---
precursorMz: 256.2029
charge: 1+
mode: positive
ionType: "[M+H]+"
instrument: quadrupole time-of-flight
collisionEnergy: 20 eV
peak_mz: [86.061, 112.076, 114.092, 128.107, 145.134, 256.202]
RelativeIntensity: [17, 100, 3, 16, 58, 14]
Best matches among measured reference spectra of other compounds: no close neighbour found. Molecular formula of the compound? C13H25N3O2. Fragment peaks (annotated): 145.134 C7H17N2O+; 128.107 C7H14NO+; 114.092 C6H12NO+; 112.076 C6H10NO+; 86.061 C4H8NO+. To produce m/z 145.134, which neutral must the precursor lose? C6H9NO. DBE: 3. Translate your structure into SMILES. N1(CC)CC(NC(C)CC2COCCN2)CC1=O. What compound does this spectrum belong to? 1-ethyl-4-{[1-(morpholin-3-yl)propan-2-yl]amino}pyrrolidin-2-one.
